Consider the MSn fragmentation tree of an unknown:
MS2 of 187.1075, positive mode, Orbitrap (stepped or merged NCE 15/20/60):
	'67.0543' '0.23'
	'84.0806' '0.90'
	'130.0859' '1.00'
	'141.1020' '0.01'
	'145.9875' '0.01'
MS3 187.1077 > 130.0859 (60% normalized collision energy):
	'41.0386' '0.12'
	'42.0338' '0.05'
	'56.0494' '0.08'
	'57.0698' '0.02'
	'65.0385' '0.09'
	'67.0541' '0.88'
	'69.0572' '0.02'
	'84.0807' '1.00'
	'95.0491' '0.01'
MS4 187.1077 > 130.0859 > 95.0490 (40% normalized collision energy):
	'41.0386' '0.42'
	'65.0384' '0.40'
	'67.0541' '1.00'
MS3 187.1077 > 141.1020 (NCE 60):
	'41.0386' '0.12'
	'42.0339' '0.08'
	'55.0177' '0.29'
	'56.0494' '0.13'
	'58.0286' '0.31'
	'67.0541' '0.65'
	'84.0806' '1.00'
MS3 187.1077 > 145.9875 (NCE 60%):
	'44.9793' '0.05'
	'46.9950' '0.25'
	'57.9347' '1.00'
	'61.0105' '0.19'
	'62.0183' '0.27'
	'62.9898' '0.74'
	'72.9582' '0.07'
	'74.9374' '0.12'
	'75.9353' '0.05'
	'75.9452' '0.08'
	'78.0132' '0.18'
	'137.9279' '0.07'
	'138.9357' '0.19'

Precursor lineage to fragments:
C8H15N2O3+ -(C2H3NO)-> C6H12NO2+ -(H5NO)-> C6H7O+
C8H15N2O3+ -(CH2O2)-> C7H13N2O+
{"adduct": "[M+H]+", "formula": "C8H14N2O3", "smiles": "CNC(=O)NC1(C(=O)O)CCCC1"}
